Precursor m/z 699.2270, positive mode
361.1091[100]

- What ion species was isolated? [2M+Na]+
- Formula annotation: C15H16F2N4O3
- MS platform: Bruker timsTOF Pro 2
- Which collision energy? 20/40/60 eV combined
- Collision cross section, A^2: 241.1
